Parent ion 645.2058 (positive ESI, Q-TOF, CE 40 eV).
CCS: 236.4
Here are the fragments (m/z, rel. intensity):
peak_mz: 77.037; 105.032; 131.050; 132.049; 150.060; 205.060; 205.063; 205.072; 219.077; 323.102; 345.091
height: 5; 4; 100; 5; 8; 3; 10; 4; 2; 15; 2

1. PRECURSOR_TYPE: [2M+H]+
2. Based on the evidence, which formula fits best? C15H18N2O4S
3. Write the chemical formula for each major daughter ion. 205.063 C7H13N2O3S+, 150.060 C5H12NO2S+, 132.049 C5H10NOS+, 131.050 C9H7O+, 77.037 C6H5+
4. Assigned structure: O=C(NCc1cc2ccccc2o1)NCC1CCS(=O)(=O)C1
